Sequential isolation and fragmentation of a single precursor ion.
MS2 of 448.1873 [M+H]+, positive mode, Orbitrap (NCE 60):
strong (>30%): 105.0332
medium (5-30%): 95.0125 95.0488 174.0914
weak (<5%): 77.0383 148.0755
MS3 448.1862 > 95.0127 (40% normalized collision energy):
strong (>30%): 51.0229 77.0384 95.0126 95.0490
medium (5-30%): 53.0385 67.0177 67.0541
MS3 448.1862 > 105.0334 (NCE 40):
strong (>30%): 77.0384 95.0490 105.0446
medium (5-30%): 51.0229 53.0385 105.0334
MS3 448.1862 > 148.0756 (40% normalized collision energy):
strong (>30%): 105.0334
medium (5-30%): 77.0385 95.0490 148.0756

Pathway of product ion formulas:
C25H26N3O5+ -(C20H23N3O3)-> C5H3O2+
C25H26N3O5+ -(C18H21N3O4)-> C7H5O+
C25H26N3O5+ -(C16H16N2O4)-> C9H10NO+
Question: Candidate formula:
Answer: C25H25N3O5
Question: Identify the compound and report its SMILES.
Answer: C(=O)(OCC)c1ccc(N2CCN(C(=O)c3ccccc3)CC2)c(NC(=O)c2ccco2)c1
